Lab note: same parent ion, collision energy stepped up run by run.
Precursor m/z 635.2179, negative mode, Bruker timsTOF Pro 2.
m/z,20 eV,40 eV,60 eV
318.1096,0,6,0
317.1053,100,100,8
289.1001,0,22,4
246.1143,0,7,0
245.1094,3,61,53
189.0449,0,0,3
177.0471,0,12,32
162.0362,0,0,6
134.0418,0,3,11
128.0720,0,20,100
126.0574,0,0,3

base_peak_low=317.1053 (C15H14FN4O3-); base_peak_high=128.0720 (C6H10NO2-)
Adduct	[2M-H]-
Fragments	317.1053 C15H14FN4O3-, 128.0720 C6H10NO2-
Formula	C15H15FN4O3
Smiles	CC1(C(=O)O)CCN(C(=O)c2cn(-c3ccc(F)cc3)nn2)C1
Name	1-[1-(4-fluorophenyl)-1H-1,2,3-triazole-4-carbonyl]-3-methylpyrrolidine-3-carboxylic acid
